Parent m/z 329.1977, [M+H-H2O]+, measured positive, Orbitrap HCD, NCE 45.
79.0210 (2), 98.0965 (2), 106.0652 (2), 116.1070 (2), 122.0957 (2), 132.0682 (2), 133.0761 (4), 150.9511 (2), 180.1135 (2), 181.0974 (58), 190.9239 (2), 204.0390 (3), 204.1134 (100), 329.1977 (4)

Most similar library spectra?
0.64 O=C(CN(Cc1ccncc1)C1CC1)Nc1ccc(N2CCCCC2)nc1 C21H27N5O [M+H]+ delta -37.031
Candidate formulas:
C18H26N4O3 (+1.4 ppm), C15H30ClF3N2O (+3.2 ppm), C13H27ClN8O (+3.9 ppm); 14 CHNOPSFCl formulas within 5 ppm
Identify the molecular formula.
C18H26N4O3
Which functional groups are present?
amide, pyridine, morpholine
What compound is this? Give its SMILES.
CC(=O)NC1(C(=O)Nc2ccc(N3CCOCC3)cn2)CCCCC1
